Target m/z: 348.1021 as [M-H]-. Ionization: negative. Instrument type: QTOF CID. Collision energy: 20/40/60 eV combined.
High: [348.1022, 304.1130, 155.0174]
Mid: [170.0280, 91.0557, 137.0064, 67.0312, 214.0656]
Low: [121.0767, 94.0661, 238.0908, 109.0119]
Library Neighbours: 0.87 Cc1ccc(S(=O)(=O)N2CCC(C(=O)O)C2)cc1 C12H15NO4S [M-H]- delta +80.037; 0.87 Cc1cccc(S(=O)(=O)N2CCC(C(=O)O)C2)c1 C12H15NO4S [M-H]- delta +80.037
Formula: C16H19N3O4S
Smiles: Cc1ccccc1S(=O)(=O)N1CCCC(n2cc(C(=O)O)cn2)C1
